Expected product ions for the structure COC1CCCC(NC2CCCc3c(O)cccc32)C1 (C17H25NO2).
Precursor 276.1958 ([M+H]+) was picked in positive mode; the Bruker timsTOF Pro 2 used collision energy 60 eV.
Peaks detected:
+ (≤ 5 %): m/z 115.055 [C9H7+]; 145.066 [C10H9O+]; 98.097 [C6H12N+]
++ (5–30 %): m/z 131.049 [C9H7O+]; 77.039 [C6H5+]; 147.081 [C10H11O+]; 119.086 [C9H11+]; 79.055 [C6H7+]; 128.062 [C10H8+]; 127.055 [C10H7+]; 117.070 [C9H9+]; 81.070 [C6H9+]; 103.055 [C8H7+]; 104.062 [C8H8+]
+++ (> 30 %): m/z 107.050 [C7H7O+]; 91.055 [C7H7+]; 132.057 [C9H8O+]
CCS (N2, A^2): 167.4
